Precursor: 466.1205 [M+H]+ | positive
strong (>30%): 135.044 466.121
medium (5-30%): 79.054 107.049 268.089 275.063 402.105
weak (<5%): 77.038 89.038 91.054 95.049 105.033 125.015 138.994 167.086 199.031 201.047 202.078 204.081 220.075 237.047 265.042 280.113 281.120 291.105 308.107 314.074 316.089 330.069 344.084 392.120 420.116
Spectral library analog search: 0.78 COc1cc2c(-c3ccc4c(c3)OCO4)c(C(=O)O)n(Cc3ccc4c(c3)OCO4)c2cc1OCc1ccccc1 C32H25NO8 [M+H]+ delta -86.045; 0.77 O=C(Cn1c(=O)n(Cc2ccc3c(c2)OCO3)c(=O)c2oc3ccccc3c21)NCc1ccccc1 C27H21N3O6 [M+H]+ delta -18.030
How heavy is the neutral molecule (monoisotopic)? 465.1132
Provide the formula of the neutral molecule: C29H20ClNO3
Diagnostic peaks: 125.015 = chlorobenzyl; 105.033 = benzoyl; 91.054 = benzyl/tropylium
Predicted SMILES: O=C(O)c1cccc(CN2C(=O)C(=C(c3ccccc3)c3ccc(Cl)cc3)c3ccccc32)c1
Instrument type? Orbitrap ID-X
CE: stepped or merged NCE 20/45/60
